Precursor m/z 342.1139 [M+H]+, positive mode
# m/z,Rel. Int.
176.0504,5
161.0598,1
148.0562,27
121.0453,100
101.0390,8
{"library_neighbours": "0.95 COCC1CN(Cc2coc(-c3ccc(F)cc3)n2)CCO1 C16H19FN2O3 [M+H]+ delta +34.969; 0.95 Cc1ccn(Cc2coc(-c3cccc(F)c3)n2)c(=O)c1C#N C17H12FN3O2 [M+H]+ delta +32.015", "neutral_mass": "341.1063", "candidate_formulas": "C19H16FNO4 (+0.8 ppm), C8H18F3N3O8 (+5.9 ppm), C8H17F5N5O2P (+7.7 ppm), C12H19N7OS2 (-7.7 ppm); 73 CHNOPSFCl formulas within 10 ppm", "formula": "C19H16FNO4", "fragments": "176.0504 C10H7FNO+; 148.0562 C9H7FN+; 101.0390 C8H5+", "smiles": "c1cc(F)cc(-c2nc(COc3ccc(CCC(=O)O)cc3)co2)c1", "instrument": "Bruker timsTOF Pro 2", "collision_energy": "40 eV", "ccs": "170.5"}
